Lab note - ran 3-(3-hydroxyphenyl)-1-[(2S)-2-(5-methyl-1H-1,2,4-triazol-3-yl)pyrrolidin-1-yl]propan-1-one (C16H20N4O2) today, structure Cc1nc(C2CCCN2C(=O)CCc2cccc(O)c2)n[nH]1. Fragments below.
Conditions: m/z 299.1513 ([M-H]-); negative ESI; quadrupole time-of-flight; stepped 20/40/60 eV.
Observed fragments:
'299.152','100' C16H19N4O2-; '151.099','68' C7H11N4-; '122.072','18' C6H8N3-; '134.072','10' C7H8N3-; '147.046','10' C9H7O2-; '164.072','9' C9H10NO2-; '123.068','4' C5H7N4-; '107.036','4' C4H3N4-; '188.082','3' C10H10N3O-; '82.040','3' C3H4N3-; '121.064','3' C8H9O-; '119.050','2' C8H7O-; '149.083','2' C7H9N4-
Ion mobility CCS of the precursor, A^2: 168.6
